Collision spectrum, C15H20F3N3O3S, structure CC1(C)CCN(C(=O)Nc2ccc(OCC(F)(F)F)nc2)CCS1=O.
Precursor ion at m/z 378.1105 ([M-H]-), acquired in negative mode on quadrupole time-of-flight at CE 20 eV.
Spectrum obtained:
+++ [>30%]: 142.070,160.080,378.111
++ [5-30%]: 191.044,302.112,360.100
+ [<5%]: 328.129
CCS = 189.6
